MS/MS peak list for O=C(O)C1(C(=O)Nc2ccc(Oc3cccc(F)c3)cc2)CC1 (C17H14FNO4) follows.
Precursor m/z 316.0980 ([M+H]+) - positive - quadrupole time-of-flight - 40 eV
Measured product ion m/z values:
{"productMz": [93.058,95.014,113.024,130.066,141.058,147.061,159.064,169.053,186.056,202.067,204.083,230.062,240.047,252.083,280.077,298.089], "ab": [33.0,72.2,59.2,6.4,7.3,9.6,12.5,51.6,97.8,31.3,100.0,10.9,20.9,14.9,28.7,37.5]}
CCS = 178.6
